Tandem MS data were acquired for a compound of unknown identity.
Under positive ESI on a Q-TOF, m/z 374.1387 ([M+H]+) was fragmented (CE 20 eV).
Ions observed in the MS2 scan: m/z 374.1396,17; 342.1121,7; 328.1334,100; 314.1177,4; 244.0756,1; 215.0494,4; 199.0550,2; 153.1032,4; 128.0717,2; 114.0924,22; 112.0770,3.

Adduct [M+H]+ -> M = 374.1387 - 1.0073 = 373.1314 Da
Note: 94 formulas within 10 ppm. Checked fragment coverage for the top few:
C23H19NO4 0.0 ppm, 97%
C15H21ClFN5O3 -0.7 ppm, 100%
C15H23N3O6S +1.8 ppm, 100%
C13H25F2N3O3S2 +2.4 ppm, 99%
C17H20N5O3P +2.8 ppm, 99%
Coverage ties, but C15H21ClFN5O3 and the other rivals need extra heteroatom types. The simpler C15H23N3O6S is right (+1.8 ppm; RDBE 6).
Working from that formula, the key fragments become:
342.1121 C14H20N3O5S+, loss of methanol (CH4O)
328.1334 C14H22N3O4S+, loss of formic acid (or H2O + CO) (CH2O2)
314.1177 C13H20N3O4S+, loss of C2H4O2
215.0494 C8H11N2O3S+, loss of C7H13NO3
153.1032 C8H13N2O+, loss of C7H11NO5S
114.0924 C6H12NO+, loss of C9H12N2O5S
Bond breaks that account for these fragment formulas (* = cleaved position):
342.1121 *CC1(C(=O)O)CCCN1S(=O)(=O)c1cnn(C2CCOCC2)c1
328.1334 *C1(COC)CCCN1S(=O)(=O)c1cnn(C2CCOCC2)c1
314.1177 *OCC1(*)CCCN1S(=O)(=O)c1cnn(C2CCOCC2)c1
215.0494 *S(=O)(=O)c1cnn(C2CCOCC2)c1
The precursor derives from 2-(methoxymethyl)-1-{[1-(oxan-4-yl)-1H-pyrazol-4-yl]sulfonyl}pyrrolidine-2-carboxylic acid (C15H23N3O6S), SMILES COCC1(C(=O)O)CCCN1S(=O)(=O)c1cnn(C2CCOCC2)c1.
